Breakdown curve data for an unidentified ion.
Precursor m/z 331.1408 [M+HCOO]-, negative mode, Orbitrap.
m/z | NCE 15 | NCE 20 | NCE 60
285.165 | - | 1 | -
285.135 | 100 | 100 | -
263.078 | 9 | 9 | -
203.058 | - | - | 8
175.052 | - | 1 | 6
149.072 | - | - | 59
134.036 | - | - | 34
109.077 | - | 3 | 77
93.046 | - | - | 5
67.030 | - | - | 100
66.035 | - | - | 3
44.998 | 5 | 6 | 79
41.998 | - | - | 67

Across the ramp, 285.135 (C15H17N4O2-) is the base peak at the low end and 67.030 (C3H3N2-) at the high end.
- Major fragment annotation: 285.135 C15H17N4O2-; 149.072 C8H9N2O-; 134.036 C6H4N3O-; 109.077 C6H9N2-; 67.030 C3H3N2-; 41.998 CNO-
- Molecular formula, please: C15H18N4O2
- Please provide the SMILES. Cc1ccc(C(N)=O)cc1NC(=O)c1cnn(C(C)C)c1
